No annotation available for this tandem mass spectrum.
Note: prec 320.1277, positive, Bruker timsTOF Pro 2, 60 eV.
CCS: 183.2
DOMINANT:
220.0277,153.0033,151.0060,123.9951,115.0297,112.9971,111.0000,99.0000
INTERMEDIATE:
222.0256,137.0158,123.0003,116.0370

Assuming [M+H]+, subtracting the adduct gives 320.1277 - 1.0073 = 319.1204 Da for the neutral.
Mass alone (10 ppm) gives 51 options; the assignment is C15H18ClN5O, error +1.4 ppm, RDBE 9.
The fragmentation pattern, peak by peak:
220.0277 C10H7ClN3O+, loss of C5H12N2
111.0000 C6H4Cl+, loss of C9H15N5O
Rough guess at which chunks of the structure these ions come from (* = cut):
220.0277 *C(=O)c1nn(-c2cccc(Cl)c2)nc1C
111.0000 *c1cccc(Cl)c1
Structure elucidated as C1C(N)CCCN1C(=O)c1nn(-c2cccc(Cl)c2)nc1C; its formula is C15H18ClN5O.
